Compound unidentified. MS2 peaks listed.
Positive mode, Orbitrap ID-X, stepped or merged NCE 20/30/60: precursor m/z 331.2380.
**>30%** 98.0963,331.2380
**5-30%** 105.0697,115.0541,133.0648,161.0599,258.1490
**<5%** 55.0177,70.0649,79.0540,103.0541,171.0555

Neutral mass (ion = [M+H]+): 331.2380 - 1.0073 = 330.2307 Da.
For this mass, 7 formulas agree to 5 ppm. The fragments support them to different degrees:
C20H30N2O2 0.0 ppm, 99%
C13H30N8S -2.1 ppm, 74%
C13H27FN8O +4.7 ppm, 66%
C20H30N2O2 explains m/z 133.0648 as C9H9O+, a fragment for which C13H30N8S has no subformula.
Formula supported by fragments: C20H30N2O2, 0.0 ppm, RDBE 7.
Going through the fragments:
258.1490 C16H20NO2+, loss of diethylamine (C4H11N)
161.0599 C10H9O2+, loss of C10H22N2
133.0648 C9H9O+, loss of C11H22N2O
115.0541 C9H7+, loss of C11H24N2O2
105.0697 C8H9+, loss of C12H22N2O2
98.0963 C6H12N+, loss of C14H19NO2
Note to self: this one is CCN(CC)CC1CCN(C(=O)C2CC2c2cccc(O)c2)CC1, C20H30N2O2.
